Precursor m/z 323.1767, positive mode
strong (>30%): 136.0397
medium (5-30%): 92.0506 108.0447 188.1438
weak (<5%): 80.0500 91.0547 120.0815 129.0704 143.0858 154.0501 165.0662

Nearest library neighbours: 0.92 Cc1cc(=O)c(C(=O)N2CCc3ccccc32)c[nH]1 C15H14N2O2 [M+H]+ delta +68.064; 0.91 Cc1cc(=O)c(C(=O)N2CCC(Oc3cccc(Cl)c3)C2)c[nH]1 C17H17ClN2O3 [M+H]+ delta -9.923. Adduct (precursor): [M+H]+. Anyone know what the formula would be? C20H22N2O2. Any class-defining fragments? 91.0547 = benzyl/tropylium. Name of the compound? 3-methyl-5-{8-phenyl-6-azaspiro[3.4]octane-6-carbonyl}pyridin-4-ol. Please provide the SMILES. Cc1cncc(C(=O)N2CC(c3ccccc3)C3(CCC3)C2)c1O. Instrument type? Bruker timsTOF Pro 2. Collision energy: 40 eV. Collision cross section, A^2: 182.7.
